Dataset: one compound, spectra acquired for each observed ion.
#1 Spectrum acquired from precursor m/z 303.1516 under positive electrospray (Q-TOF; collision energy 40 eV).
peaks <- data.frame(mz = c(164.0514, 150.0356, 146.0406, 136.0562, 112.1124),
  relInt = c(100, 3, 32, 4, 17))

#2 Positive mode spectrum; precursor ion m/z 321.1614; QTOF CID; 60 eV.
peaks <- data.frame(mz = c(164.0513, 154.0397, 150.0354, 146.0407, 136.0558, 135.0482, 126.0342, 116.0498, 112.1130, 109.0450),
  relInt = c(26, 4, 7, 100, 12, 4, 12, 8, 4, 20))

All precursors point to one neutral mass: 320.1549 from 303.1516 as [M+H-H2O]+, 320.1541 from 321.1614 as [M+H]+.
formula	C17H21FN2O3
fragments	from the [M+H-H2O]+ precursor, 164.0514 C9H7FNO+; 150.0356 C8H5FNO+; 146.0406 C9H5FN+; 136.0562 C8H7FN+; 112.1124 C7H14N+
smiles	c1cc(F)c2c(c1)C(CC(=O)N(CC(C)(C)O)C1CC1)C(=O)N2
name	N-cyclopropyl-2-(7-fluoro-2-oxo-2,3-dihydro-1H-indol-3-yl)-N-(2-hydroxy-2-methylpropyl)acetamide
